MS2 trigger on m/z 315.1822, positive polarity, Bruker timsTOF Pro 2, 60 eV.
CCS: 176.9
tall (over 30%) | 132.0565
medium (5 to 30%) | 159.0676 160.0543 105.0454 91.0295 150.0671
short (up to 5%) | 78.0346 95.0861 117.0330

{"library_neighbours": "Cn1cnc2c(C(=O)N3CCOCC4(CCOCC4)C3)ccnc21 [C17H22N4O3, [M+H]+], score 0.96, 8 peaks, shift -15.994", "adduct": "[M+H]+", "candidate_formulas": "C17H22N4O2 (+2.1 ppm), C11H24F2N4O4 (-5.2 ppm), C10H27N4O5P (+9.6 ppm); 28 CHNOPSFCl formulas within 10 ppm", "formula": "C17H22N4O2", "fragments": "159.0676 C8H7N4+; 132.0565 C7H6N3+; 78.0346 C5H4N+", "smiles": "O=C(c1ccnc2c1ncn2C)N1CCOC2(CCCCC2)C1", "name": "4-{3-methyl-3H-imidazo[4,5-b]pyridine-7-carbonyl}-1-oxa-4-azaspiro[5.5]undecane"}
